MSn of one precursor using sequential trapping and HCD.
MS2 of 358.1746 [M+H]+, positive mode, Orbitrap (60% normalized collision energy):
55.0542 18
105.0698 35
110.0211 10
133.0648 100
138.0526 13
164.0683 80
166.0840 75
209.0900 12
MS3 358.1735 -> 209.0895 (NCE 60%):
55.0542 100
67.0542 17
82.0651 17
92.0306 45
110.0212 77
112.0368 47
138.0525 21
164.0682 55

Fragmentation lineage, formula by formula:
C17H23F3N3O2+ -(C9H11NO)-> C8H12F3N2O+
{"formula": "C17H22F3N3O2", "smiles": "O=C(NCC1CCN(CC(F)(F)F)C1)NC1c2ccccc2CC1O"}
